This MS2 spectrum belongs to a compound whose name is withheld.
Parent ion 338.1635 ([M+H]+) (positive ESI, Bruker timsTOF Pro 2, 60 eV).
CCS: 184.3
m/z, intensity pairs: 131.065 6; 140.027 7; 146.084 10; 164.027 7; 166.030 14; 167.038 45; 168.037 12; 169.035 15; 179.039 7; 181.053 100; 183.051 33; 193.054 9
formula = C17H24ClN3O2
smiles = CN1CCCN(CC(=O)NC2CCOCC2)c2cc(Cl)ccc21
